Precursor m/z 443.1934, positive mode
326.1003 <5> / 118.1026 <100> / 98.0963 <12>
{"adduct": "[M+H]+", "neutral_mass": "442.1868", "candidate_formulas": "C25H25F3N2O2 (-1.6 ppm), C16H28F2N4O8 (-3.2 ppm), C28H27FN2S (-4.0 ppm); 91 CHNOPSFCl formulas within 5 ppm", "formula": "C25H25F3N2O2", "fragments": "326.1003 C19H14F2NO2+; 118.1026 C6H13FN+; 98.0963 C6H12N+", "smiles": "CC1Cc2c([nH]c3ccccc23)C(c2c(F)cc(C=CC(=O)O)cc2F)N1CC(C)(C)F", "instrument": "Orbitrap ID-X", "collision_energy": "NCE 20%"}
